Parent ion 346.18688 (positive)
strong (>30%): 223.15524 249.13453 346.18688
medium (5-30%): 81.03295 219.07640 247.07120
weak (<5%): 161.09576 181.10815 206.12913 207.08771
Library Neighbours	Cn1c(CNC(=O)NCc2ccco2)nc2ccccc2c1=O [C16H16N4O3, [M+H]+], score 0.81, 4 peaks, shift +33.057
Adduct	[M+H]+
Neutral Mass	345.1801
Formula	C17H23N5O3
Fragments	249.13453 C12H17N4O2+; 223.15524 C11H19N4O+; 207.08771 C9H11N4O2+; 181.10815 C8H13N4O+; 81.03295 C5H5O+
Smiles	CCCOc1nccnc1N1CCC(NC(=O)NCc2ccco2)C1
Name	1-[(FURAN-2-YL)METHYL]-3-[1-(3-PROPOXYPYRAZIN-2-YL)PYRROLIDIN-3-YL]UREA
Instrument	Orbitrap ID-X
Collision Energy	NCE 20
